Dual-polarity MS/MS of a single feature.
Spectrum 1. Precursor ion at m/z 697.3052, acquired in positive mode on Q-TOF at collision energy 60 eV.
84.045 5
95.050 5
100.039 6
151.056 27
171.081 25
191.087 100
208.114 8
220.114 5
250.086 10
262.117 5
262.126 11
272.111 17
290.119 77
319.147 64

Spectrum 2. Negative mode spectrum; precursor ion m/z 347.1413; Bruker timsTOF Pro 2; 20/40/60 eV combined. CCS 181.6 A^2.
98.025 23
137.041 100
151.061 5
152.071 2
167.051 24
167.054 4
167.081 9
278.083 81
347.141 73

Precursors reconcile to 348.1490 from 697.3052 as [2M+H]+, 348.1486 from 347.1413 as [M-H]-.
- Which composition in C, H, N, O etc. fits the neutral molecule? C18H21FN2O4
- Fragment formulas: from the [M-H]- precursor, 278.083 C14H13FNO4-, 167.081 C8H11N2O2-, 137.041 C8H6FO-, 98.025 C4H4NO2-
- Please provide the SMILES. O=C(NCCc1cc(F)cc2c1OCOC2)C1CC(=O)N(C2CC2)C1
- Library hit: 1-cyclopropyl-N-[2-(6-fluoro-2,4-dihydro-1,3-benzodioxin-8-yl)ethyl]-5-oxopyrrolidine-3-carboxamide
